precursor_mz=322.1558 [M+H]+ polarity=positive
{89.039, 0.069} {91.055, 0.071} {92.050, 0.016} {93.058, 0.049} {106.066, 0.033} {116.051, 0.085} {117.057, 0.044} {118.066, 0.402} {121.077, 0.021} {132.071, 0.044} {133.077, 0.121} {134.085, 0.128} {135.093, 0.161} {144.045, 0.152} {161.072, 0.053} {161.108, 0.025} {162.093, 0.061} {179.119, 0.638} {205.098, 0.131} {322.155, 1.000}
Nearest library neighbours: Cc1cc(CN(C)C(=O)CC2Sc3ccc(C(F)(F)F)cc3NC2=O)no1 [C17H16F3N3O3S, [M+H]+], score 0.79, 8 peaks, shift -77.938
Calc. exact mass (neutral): 321.1477
Best-fit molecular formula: C19H19N3O2
Resolved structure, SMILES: O=C(Nc1cccc(N2CCOCC2)c1)c1cc2ccccc2[nH]1
Title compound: N-[3-(morpholin-4-yl)phenyl]-1H-indole-2-carboxamide
Instrument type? Bruker timsTOF Pro 2
Collision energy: 20/40/60 eV combined
CCS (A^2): 186.7
